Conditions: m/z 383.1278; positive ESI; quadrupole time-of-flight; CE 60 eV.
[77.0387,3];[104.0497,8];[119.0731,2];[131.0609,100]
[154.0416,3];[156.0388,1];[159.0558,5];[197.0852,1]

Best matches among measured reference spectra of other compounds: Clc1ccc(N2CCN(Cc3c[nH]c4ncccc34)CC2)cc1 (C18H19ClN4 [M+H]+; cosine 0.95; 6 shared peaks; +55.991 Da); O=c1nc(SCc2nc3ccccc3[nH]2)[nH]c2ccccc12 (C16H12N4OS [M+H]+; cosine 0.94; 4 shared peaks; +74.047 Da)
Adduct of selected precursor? [M+H]+
Candidate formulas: C23H20F2OS (+0.6 ppm), C20H19ClN4O2 (+2.3 ppm), C23H23FS2 (-5.2 ppm); 148 CHNOPSFCl formulas within 10 ppm
Give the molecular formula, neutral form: C20H19ClN4O2
Main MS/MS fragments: 159.0558 C9H7N2O+, 154.0416 C8H9ClN+, 131.0609 C8H7N2+, 104.0497 C7H6N+
Which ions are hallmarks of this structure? 77.0387 = phenyl
Structure, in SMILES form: O=C(Cn1c(=O)cnc2ccccc21)N1CCN(c2cccc(Cl)c2)CC1
